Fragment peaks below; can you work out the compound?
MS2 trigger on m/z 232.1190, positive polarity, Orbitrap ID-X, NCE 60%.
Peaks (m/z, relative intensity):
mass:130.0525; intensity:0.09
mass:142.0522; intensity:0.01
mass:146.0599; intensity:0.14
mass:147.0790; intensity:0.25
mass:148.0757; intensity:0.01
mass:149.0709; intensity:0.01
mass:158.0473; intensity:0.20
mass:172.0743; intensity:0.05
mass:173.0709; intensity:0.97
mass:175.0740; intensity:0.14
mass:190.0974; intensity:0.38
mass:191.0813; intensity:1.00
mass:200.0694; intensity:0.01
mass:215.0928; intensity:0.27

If [M+H]+ is correct, the neutral compound is 232.1190 - 1.0073 = 231.1117 Da.
5 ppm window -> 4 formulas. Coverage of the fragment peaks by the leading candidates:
C11H21NS2 +0.8 ppm, 8%
C11H13N5O -1.2 ppm, 72%
C6H13F4N5 +4.4 ppm, 1%
In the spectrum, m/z 173.0709 is attributed to C10H9N2O+ from C11H13N5O, which C11H21NS2 cannot reproduce.
best_formula=C11H13N5O ppm_error=-1.2 rdbe=8
How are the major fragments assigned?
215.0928 C11H11N4O+, loss of ammonia (H3N)
173.0709 C10H9N2O+, loss of CH5N3
172.0743 C9H8N4+, loss of C2H6NO
158.0473 C9H6N2O+, loss of C2H8N3
130.0525 C8H6N2+, loss of C3H8N3O
Fragmentation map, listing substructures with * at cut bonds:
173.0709 *c1nc(C)c2ccc(OC)cc2n1
Which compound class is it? Diazanaphthalenes / Benzodiazines
Name: MPO-IN-28; Formula: C11H13N5O; SMILES: COc1ccc2c(C)nc(N=C(N)N)nc2c1
